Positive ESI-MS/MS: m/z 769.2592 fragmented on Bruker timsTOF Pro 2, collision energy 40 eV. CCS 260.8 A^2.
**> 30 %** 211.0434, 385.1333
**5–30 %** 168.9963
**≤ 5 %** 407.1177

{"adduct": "[2M+H]+", "formula": "C19H20N4O3S"}
